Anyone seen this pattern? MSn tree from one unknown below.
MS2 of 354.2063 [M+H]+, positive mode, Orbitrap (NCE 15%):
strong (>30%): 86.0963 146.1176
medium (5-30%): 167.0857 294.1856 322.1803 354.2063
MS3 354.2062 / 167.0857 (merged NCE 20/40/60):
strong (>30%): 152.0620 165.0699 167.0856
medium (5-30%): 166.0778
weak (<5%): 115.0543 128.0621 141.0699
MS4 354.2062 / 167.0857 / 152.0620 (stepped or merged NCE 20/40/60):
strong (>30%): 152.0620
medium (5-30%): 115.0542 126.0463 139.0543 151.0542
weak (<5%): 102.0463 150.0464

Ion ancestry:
C22H28NO3+, minus C9H17NO3 gives C13H11+, minus CH3 gives C12H8+
Q: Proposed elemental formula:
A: C22H27NO3
Q: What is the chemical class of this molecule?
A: Amino acids, peptides, and analogues
Q: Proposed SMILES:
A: COC(=O)C(CC(C)C)NC(=O)CC(c1ccccc1)c1ccccc1
